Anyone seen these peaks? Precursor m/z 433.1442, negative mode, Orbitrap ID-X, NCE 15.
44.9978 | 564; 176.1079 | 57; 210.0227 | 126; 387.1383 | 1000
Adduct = [M+HCOO]-
Neutral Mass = 388.1457
Formula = C20H24N2O4S
Precursor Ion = C21H25N2O6S-
Neutral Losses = CH2O2 (formic acid from the adduct) to 387.1383
Smiles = N1(C(=O)NCc2ccc(S(C)(=O)=O)cc2)CC(C)OC(c2ccccc2)C1
